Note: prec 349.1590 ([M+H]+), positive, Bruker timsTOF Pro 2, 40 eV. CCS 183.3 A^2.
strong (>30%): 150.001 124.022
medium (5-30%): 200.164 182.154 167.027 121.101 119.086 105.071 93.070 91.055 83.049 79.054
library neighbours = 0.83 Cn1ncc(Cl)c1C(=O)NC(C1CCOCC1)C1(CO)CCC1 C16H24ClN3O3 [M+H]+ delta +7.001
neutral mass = 348.1508
formula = C18H24N2O3S
precursor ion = C18H25N2O3S+
fragments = 200.164 C11H22NO2+; 182.154 C11H20NO+; 150.001 C7H4NOS+; 124.022 C6H6NS+; 121.101 C9H13+; 93.070 C7H9+; 91.055 C7H7+; 83.049 C5H7O+
smiles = O=C(NC(C1CCOCC1)C1(CO)CCC1)c1cc2sccc2[nH]1
name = N-{[1-(hydroxymethyl)cyclobutyl](oxan-4-yl)methyl}-4H-thieno[3,2-b]pyrrole-5-carboxamide
